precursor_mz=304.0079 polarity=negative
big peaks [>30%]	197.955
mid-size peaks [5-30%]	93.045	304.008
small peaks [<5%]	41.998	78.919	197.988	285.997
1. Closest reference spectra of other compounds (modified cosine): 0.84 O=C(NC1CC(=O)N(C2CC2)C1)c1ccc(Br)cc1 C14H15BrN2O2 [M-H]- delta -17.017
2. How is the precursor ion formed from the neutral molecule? [M-H]-
3. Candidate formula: C13H12BrN3O
4. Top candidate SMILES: c1(C(=O)N2CCc3nc[nH]c3C2)ccc(Br)cc1
5. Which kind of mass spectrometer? Orbitrap ID-X
6. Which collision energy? 20% (normalized)
